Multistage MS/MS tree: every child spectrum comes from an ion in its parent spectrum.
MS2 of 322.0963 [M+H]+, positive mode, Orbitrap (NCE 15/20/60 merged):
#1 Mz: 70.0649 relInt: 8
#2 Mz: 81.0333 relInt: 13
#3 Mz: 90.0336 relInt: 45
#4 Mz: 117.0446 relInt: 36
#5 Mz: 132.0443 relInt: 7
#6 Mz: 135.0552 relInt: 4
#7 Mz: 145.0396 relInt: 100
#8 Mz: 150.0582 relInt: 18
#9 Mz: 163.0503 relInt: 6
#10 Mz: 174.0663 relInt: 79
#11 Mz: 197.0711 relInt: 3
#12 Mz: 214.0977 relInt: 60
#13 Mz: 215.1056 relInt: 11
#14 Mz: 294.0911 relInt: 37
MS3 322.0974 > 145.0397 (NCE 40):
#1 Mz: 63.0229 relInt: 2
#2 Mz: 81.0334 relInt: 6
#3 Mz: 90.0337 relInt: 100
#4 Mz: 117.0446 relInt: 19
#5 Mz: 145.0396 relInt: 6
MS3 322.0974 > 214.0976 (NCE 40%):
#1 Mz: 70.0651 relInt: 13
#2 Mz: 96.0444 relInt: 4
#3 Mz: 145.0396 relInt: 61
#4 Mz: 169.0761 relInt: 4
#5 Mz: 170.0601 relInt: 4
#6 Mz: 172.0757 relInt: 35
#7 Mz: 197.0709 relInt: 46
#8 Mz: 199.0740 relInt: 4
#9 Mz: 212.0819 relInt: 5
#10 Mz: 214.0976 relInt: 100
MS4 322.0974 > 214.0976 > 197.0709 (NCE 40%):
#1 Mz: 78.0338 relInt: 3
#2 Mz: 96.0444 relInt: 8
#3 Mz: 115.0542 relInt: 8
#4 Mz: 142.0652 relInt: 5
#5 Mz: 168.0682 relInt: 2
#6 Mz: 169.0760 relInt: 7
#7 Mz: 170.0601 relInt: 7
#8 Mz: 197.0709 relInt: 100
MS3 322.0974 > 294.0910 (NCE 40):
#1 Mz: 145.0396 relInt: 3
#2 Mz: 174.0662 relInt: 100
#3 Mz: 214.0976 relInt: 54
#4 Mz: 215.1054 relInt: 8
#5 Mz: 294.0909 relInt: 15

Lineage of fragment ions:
C13H16N5O3S+ -(N2)-> C13H16N3O3S+
1. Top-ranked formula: C13H15N5O3S
2. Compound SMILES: CS(=O)(=O)C1CCN(C(=O)c2ccccc2-n2cnnn2)C1
